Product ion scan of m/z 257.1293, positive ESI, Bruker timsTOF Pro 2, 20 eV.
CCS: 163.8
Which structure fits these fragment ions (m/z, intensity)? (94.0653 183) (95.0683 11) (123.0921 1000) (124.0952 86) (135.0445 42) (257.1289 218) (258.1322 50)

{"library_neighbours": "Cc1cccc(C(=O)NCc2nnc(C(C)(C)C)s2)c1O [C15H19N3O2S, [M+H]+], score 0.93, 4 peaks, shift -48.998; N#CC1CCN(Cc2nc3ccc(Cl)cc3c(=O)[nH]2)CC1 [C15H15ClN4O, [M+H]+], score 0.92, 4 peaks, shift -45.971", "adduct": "[M+H]+", "formula": "C15H16N2O2", "fragments": "135.0445 C8H7O2+, 123.0921 C7H11N2+, 94.0653 C6H8N+", "smiles": "c1ncccc1CN(C)C(=O)c1cc(C)ccc1O"}
